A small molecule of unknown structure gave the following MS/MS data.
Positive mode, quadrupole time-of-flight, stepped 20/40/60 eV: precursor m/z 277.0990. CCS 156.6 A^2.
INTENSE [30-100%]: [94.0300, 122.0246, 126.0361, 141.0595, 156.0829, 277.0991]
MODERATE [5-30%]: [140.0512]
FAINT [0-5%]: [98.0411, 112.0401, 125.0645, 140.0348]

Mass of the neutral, [M+H]+ basis: 277.0990 - 1.0073 = 276.0917 Da
Taking C14H13FN2O3 from the 38 candidates at 10 ppm (+2.5 ppm error, RDBE 9).
Product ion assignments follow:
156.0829 C8H11FNO+, loss of C6H3NO2
141.0595 C7H8FNO+, loss of C7H6NO2
140.0512 C7H7FNO+, loss of C7H7NO2
All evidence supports C14H13FN2O3 with the connectivity COc1ccc(N(C)C(=O)c2ncccc2O)cc1F.
